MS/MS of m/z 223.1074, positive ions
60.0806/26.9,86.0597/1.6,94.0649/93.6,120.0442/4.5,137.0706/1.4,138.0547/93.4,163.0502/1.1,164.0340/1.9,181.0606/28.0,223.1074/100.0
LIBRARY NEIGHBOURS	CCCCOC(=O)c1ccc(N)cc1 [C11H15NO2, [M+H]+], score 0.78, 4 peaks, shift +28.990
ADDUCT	[M+H]+
CANDIDATE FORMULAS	C9H16F2N2S (-0.5 ppm), C11H14N2O3 (-1.4 ppm), C6H15ClN6O (+2.4 ppm)
FORMULA	C11H14N2O3
RDBE	6
SMILES	c1cc(NC(=O)NC(C)C)ccc1C(=O)O
INSTRUMENT	Orbitrap ID-X
COLLISION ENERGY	NCE 20
